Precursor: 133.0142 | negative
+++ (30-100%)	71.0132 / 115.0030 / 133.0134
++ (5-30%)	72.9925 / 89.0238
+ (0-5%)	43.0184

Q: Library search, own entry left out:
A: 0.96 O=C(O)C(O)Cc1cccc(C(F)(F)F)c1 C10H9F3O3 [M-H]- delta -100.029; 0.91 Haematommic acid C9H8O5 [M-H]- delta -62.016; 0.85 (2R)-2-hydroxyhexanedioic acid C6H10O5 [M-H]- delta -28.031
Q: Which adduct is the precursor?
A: [M-H]-
Q: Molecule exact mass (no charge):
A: 134.0215
Q: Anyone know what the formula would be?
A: C4H6O5
Q: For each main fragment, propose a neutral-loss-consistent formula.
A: 115.0030 C4H3O4-, 89.0238 C3H5O3-, 72.9925 C2HO3-, 71.0132 C3H3O2-, 43.0184 C2H3O-
Q: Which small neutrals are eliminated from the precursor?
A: H2O (water) to 115.0030, CO2 (carbon dioxide) to 89.0238, C2H4O2 (acetic acid) to 72.9925
Q: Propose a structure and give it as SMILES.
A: O=C(O)CC(O)C(=O)O
Q: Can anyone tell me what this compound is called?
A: malic acid
Q: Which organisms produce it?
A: Vaccinium macrocarpon, Caenorhabditis elegans, Rheum rhabarbarum and others
Q: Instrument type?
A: Orbitrap ID-X
Q: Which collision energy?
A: NCE 20%
